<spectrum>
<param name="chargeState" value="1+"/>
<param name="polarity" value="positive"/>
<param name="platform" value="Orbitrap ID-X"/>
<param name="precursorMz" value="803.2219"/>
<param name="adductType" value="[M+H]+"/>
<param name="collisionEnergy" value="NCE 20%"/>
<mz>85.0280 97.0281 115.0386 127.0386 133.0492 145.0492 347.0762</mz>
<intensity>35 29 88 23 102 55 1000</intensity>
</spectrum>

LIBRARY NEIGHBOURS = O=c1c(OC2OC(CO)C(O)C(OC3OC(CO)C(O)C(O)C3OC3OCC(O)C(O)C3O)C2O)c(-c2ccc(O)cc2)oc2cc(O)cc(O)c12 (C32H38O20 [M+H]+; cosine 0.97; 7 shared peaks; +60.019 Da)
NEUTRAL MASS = 802.2168
FORMULA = C34H42O22
CLASS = Flavonoid glycosides
NP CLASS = Shikimates and Phenylpropanoids > Flavonoids > Flavonols
NAME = 3-O-[b-D-Apiofuranosyl-(1-2)-[b-D-glucopyranosyl-(
SMILES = C(O)C1(O)COC(OC2C(Oc3c(-c4ccc(O)c(OC)c4)oc4cc(O)c(OC)c(O)c4c3=O)OC(COC3OC(CO)C(O)C(O)C3O)C(O)C2O)C1O
REPORTED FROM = Spinacia oleracea
